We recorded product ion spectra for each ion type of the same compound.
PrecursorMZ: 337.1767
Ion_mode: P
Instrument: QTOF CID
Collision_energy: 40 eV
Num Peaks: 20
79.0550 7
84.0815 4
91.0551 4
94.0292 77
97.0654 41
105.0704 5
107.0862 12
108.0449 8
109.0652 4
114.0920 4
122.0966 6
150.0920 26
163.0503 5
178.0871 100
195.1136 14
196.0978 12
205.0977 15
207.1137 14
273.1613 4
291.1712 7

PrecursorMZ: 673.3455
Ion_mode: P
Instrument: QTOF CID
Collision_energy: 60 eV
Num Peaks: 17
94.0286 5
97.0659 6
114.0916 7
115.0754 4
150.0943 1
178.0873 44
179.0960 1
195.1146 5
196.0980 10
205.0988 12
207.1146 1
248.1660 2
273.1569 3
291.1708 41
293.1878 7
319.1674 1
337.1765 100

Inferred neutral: 336.1694 from 337.1767 as [M+H]+; 336.1691 from 673.3455 as [2M+H]+
- Neutral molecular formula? C17H24N2O5
- Fragmentation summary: from the [M+H]+ precursor, 205.0977 C11H13N2O2+; 178.0871 C10H12NO2+; 150.0920 C9H12NO+; 97.0654 C6H9O+; 94.0292 C5H4NO+
- Compound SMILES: CC(C)Cc1cc(C(=O)NC(C(=O)O)C2CCCOC2)cc(O)n1
